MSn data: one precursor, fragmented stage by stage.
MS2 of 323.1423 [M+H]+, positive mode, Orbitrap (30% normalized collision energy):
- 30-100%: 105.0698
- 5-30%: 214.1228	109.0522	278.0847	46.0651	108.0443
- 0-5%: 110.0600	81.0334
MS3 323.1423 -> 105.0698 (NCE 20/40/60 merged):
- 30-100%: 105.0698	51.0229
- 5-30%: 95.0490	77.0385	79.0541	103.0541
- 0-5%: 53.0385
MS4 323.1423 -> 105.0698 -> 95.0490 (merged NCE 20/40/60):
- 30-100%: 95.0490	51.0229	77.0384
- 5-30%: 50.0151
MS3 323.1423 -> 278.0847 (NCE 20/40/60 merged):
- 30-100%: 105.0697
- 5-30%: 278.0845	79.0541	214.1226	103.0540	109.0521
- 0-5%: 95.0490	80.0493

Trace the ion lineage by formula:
C16H23N2O3S+ -(C8H14N2O3S)-> C8H9+
C16H23N2O3S+ -(C2H7N)-> C14H16NO3S+
Neutral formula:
C16H22N2O3S
SMILES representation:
CN(C)C(CNS(=O)(=O)CCc1ccccc1)c1ccco1
